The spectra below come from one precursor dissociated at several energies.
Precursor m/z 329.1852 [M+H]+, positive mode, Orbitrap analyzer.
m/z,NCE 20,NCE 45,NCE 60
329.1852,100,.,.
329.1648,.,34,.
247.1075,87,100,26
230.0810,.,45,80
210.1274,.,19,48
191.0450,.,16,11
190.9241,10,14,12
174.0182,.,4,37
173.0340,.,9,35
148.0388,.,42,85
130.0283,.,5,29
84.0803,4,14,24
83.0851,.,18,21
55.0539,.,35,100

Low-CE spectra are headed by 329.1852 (C19H25N2O3+); high-CE spectra are headed by 55.0539 (C4H7+).
- Which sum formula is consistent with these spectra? C19H24N2O3
- What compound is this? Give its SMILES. CC(C)CN1C(=O)c2ccc(C(=O)NC3CCCCC3)cc2C1=O
